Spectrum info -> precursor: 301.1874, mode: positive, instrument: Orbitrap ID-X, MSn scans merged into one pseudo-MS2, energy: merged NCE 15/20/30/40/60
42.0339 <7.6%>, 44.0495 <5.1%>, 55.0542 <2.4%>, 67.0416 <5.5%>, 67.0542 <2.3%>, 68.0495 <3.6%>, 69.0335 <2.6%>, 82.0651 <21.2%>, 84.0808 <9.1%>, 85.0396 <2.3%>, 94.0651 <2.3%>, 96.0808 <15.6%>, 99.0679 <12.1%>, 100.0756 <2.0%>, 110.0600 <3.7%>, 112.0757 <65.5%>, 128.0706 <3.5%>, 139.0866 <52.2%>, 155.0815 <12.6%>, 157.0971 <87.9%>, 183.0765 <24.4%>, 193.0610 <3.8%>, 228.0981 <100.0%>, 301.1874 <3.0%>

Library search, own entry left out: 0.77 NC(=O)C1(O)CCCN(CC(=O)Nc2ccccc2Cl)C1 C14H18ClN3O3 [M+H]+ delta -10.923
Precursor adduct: [M+H]+
Empirical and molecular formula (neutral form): C13H24N4O4
Annotate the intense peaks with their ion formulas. 228.0981 C9H14N3O4+; 183.0765 C8H11N2O3+; 157.0971 C7H13N2O2+; 139.0866 C7H11N2O+; 112.0757 C6H10NO+
How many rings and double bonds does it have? 4
Propose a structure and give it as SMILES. CCCCNC(=O)NC(=O)CN1CCCC(O)(C(N)=O)C1
